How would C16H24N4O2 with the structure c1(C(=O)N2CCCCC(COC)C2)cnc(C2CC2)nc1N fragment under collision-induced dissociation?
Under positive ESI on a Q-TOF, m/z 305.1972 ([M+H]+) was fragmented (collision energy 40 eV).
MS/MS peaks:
strong (>30%): 95.0245 134.0721 [C7H8N3+] 162.0669 [C8H8N3O+] 164.0823 [C8H10N3O+]
medium (5-30%): 97.0401 110.0971 [C7H12N+] 112.1126 [C7H14N+] 144.1389 [C8H18NO+] 305.1983 [C16H25N4O2+]
weak (<5%): 107.0607 138.0919 [C8H12NO+] 142.1239 [C8H16NO+]
